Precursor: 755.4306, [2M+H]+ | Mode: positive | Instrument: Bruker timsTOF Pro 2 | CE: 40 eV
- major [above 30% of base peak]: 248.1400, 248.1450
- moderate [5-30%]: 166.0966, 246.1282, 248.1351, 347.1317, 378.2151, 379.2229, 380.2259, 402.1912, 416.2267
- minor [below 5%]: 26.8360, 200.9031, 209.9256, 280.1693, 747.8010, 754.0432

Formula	C23H27N3O2
Name	2-[methyl(1,2,3,4-tetrahydronaphthalen-1-yl)amino]-N-[4-(2-oxopyrrolidin-1-yl)phenyl]acetamide
Smiles	CN(CC(=O)Nc1ccc(N2CCCC2=O)cc1)C1CCCc2ccccc21
